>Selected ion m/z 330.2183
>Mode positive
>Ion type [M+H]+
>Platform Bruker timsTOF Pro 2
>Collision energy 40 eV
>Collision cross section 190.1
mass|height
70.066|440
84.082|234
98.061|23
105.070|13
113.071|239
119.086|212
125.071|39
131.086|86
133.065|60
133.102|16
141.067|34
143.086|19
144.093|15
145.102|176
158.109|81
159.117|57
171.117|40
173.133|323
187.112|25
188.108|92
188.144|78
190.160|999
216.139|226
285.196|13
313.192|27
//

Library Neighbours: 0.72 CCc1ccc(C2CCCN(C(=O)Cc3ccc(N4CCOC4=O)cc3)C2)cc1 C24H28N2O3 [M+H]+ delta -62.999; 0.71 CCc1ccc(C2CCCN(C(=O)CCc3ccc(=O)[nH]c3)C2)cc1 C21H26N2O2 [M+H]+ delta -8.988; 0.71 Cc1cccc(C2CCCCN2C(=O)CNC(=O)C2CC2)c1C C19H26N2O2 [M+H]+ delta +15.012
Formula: C19H27N3O2
Fragments: 216.139 C14H18NO+, 190.160 C13H20N+, 173.133 C13H17+, 145.102 C11H13+, 119.086 C9H11+, 113.071 C5H9N2O+, 84.082 C5H10N+, 70.066 C4H8N+
Name: (2S)-2-[4-(3,5-dimethylphenyl)piperidine-1-carbonyl]pyrrolidine-1-carboxamide
Smiles: C(N)(=O)N1CCCC1C(=O)N1CCC(c2cc(C)cc(C)c2)CC1
